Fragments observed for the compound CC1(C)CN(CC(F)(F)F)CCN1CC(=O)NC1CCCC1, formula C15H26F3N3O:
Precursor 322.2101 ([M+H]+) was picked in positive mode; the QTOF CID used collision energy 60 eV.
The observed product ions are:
Product m/z	I(rel)
72.045	856
82.066	119
83.011	391
84.082	699
96.082	349
98.097	408
101.072	147
106.047	535
110.022	999
112.038	335
124.037	370
126.053	616
138.053	129
152.069	273
153.065	300
164.069	142
165.076	219
166.084	755
178.085	170
180.100	464
CCS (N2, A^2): 177.3
